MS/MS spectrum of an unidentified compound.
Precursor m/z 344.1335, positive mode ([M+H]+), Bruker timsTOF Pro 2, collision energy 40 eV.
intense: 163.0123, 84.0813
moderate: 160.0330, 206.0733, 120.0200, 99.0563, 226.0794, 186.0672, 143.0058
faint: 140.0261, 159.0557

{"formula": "C14H16F3N5O2", "smiles": "c1(OC2CCCC2NC(=O)c2[nH]ncc2C(F)(F)F)cnn(C)c1", "name": "N-[(1S,2R)-2-[(1-methyl-1H-pyrazol-4-yl)oxy]cyclopentyl]-4-(trifluoromethyl)-1H-pyrazole-5-carboxamide"}
